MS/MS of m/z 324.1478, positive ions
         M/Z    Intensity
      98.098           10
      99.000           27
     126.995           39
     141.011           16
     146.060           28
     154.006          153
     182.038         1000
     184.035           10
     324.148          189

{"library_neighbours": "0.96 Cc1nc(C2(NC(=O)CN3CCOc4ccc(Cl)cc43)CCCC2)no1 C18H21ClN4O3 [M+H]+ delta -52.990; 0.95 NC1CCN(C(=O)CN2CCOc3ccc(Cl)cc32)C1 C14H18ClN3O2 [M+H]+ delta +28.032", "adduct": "[M+H]+", "formula": "C16H22ClN3O2", "precursor_ion": "C16H23ClN3O2+", "rdbe": "7", "name": "1-(4-amino-2-methylpiperidin-1-yl)-2-(6-chloro-3,4-dihydro-2H-1,4-benzoxazin-4-yl)ethan-1-one", "smiles": "CC1CC(N)CCN1C(=O)CN1CCOc2ccc(Cl)cc21", "instrument": "Bruker timsTOF Pro 2", "collision_energy": "20/40/60 eV combined", "ccs": "177.2"}
